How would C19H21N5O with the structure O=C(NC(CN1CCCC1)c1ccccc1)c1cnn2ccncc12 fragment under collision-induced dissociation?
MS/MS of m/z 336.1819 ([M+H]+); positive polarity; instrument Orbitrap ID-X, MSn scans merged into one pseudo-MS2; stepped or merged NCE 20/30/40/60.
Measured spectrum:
strong (>30%): [146.0347]
medium (5-30%): [52.0181, 64.0181, 67.0290, 91.0290, 105.0699, 118.0399, 174.1277, 265.1083]
weak (<5%): [91.0541, 97.0396, 103.0541]
